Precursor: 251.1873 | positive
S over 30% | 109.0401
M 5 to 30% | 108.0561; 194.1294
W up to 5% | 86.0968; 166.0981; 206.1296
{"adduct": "[M+H]+", "formula": "C13H22N4O", "smiles": "CCN1C(C)CN(C(=O)c2ccn(C)n2)CC1C", "instrument": "Bruker timsTOF Pro 2", "collision_energy": "40 eV", "ccs": "159.1"}
